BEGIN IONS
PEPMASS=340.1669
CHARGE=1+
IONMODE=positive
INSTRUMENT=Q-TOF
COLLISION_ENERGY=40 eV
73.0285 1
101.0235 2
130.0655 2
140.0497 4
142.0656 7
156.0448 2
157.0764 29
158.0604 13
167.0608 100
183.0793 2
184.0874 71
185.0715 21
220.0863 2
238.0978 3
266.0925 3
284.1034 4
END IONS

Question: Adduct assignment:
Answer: [M+H]+
Question: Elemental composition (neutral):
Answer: C19H21N3O3
Question: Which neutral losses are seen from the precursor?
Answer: C4H8 (butene) to 284.1034
Question: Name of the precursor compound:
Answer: tert-butyl 3-{3-[(quinolin-8-yl)methyl]-1,2,4-oxadiazol-5-yl}propanoate
Question: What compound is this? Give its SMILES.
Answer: CC(C)(C)OC(=O)CCc1nc(Cc2cccc3cccnc23)no1
